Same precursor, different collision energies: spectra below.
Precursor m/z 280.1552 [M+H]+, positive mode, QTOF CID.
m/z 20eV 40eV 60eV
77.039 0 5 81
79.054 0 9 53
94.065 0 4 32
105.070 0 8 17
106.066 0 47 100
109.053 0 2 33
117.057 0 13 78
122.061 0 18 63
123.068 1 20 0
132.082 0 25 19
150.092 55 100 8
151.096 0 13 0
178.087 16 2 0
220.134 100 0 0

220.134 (C13H18NO2+) rules the low-energy spectrum, and 106.066 (C7H8N+) rules the high-energy one.
fragments	220.134 C13H18NO2+; 178.087 C10H12NO2+; 150.092 C9H12NO+; 132.082 C9H10N+; 123.068 C7H9NO+; 122.061 C7H8NO+; 117.057 C8H7N+; 106.066 C7H8N+
formula	C15H21NO4
smiles	CCCC(=O)Nc1ccc(C)c(OC(C)C(=O)OC)c1
